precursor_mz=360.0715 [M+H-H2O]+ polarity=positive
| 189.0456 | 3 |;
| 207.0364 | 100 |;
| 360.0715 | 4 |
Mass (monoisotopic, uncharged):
377.0743
Give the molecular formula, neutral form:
C18H14ClF2N3O2
Structure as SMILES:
O=C(NCC(O)c1cccc(Cl)c1)c1cn[nH]c1-c1c(F)cccc1F
Instrument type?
Orbitrap ID-X
Collision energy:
20% (normalized)
